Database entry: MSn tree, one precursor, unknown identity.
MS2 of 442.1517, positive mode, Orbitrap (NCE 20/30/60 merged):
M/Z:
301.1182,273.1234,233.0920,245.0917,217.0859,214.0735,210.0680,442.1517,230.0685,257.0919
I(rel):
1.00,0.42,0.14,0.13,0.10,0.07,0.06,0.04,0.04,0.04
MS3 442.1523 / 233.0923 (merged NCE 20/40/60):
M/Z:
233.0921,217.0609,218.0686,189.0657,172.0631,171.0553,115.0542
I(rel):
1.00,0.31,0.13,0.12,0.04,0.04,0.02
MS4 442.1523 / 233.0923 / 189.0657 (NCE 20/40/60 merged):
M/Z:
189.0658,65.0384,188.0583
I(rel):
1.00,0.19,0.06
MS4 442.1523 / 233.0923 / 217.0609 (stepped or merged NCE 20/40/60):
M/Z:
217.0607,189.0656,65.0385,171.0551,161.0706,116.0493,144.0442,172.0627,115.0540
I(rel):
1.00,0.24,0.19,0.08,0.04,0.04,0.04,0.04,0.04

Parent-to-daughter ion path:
C23H25ClN3O4+, minus C11H12ClNO gives C12H13N2O3+, minus C2H4O gives C10H9N2O2+
C23H25ClN3O4+, minus C11H12ClNO gives C12H13N2O3+, minus CH4 gives C11H9N2O3+
Question: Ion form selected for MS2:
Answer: [M+H]+
Question: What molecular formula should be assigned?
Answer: C23H24ClN3O4
Question: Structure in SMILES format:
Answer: c1ccc(Cl)c(C)c1NC(=O)CCCn1nc(-c2ccc(OC)c(OC)c2)ccc1=O
